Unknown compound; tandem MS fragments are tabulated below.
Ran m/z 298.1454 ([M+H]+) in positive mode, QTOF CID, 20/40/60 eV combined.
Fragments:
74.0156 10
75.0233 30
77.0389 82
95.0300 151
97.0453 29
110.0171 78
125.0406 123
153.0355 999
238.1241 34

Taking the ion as [M+H]+, the neutral mass is 298.1454 - 1.0073 = 297.1381 Da.
Taking C15H20FNO4 from the 26 candidates at 10 ppm (+1.6 ppm error, RDBE 6).
Interpreting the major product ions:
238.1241 C13H17FNO2+, loss of C2H4O2
153.0355 C8H6FO2+, loss of C7H15NO2
125.0406 C7H6FO+, loss of C8H15NO3
110.0171 C6H3FO+, loss of C9H18NO3
95.0300 C6H4F+, loss of C9H17NO4
77.0389 C6H5+, loss of C9H16FNO4; phenyl
Annotation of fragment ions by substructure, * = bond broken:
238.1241 *C(CC(C)C)NC(=O)c1ccc(OC)c(F)c1
153.0355 *C(=O)c1ccc(OC)c(F)c1
125.0406 *c1ccc(OC)c(F)c1
110.0171 *Oc1ccc(*)cc1F
In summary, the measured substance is COC(=O)C(CC(C)C)NC(=O)c1ccc(OC)c(F)c1, of composition C15H20FNO4.
